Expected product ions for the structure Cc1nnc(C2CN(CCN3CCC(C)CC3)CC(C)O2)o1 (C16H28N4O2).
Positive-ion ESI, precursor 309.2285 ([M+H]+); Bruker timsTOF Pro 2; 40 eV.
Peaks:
TALL	126.128 [C8H16N+]
MEDIUM	84.081 [C5H10N+]; 126.092 [C7H12NO+]; 210.124 [C10H16N3O2+]
SHORT	98.096 [C6H12N+]; 111.055 [C5H7N2O+]; 112.076 [C6H10NO+]; 169.098 [C8H13N2O2+]
Ion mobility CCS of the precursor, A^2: 167.0
